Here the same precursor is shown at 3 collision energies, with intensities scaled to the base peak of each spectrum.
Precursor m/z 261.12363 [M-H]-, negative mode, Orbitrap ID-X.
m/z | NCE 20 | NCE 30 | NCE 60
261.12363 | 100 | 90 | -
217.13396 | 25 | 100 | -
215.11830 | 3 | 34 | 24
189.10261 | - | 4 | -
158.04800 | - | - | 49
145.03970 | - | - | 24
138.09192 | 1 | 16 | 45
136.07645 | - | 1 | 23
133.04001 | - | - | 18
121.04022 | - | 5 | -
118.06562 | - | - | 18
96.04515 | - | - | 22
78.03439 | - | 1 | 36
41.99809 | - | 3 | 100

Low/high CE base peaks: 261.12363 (C14H17N2O3-) / 41.99809 (CNO-).
Q: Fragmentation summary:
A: 217.13396 C13H17N2O-; 215.11830 C13H15N2O-; 158.04800 C9H6N2O-; 145.03970 C8H5N2O-; 138.09192 C8H12NO-; 136.07645 C8H10NO-; 133.04001 C7H5N2O-; 118.06562 C8H8N-
Q: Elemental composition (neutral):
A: C14H18N2O3
Q: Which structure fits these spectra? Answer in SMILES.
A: O=C(O)CCC1CCCN(C(=O)c2cccnc2)C1
